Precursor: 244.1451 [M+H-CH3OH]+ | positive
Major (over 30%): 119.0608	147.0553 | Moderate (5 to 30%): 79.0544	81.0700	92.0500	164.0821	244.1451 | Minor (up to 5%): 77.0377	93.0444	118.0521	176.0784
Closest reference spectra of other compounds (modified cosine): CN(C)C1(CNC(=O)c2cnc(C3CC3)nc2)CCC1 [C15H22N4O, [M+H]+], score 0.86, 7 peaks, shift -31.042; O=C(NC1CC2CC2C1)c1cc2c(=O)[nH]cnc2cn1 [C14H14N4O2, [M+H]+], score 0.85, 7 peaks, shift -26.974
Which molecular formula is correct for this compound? C15H21N3O2
Report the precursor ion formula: C14H18N3O+
Fragment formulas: 164.0821 C8H10N3O+; 147.0553 C8H7N2O+; 119.0608 C7H7N2+; 92.0500 C6H6N+; 81.0700 C6H9+
What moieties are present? amide, methoxy, pyrimidine
Candidate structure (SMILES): COCC1(CCNC(=O)c2cnc(C3CC3)nc2)CC1
Which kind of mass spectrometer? Bruker timsTOF Pro 2
CE: stepped 20/40/60 eV
CCS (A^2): 160.5
